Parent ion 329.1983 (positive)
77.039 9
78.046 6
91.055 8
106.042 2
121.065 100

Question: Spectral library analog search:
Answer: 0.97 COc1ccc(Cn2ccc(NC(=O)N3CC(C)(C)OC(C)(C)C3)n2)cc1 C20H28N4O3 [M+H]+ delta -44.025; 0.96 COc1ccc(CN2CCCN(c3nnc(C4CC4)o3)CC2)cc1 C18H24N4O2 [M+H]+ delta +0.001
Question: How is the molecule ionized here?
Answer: [M+H]+
Question: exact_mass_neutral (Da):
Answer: 328.1899
Question: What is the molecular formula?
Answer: C18H24N4O2
Question: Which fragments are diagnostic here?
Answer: 121.065 = methoxybenzyl; 91.055 = benzyl/tropylium; 77.039 = phenyl
Question: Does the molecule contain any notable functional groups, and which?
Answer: amide; methoxy; secondary amine; benzene ring; pyrrolidine; pyrazole
Question: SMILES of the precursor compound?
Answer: CNCC1CCN(C(=O)c2cnn(Cc3ccc(OC)cc3)c2)C1
Question: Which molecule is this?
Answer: [(1-{1-[(4-methoxyphenyl)methyl]-1H-pyrazole-4-carbonyl}pyrrolidin-3-yl)methyl](methyl)amine
Question: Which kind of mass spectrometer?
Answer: Bruker timsTOF Pro 2
Question: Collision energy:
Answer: 60 eV
Question: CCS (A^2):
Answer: 187.3
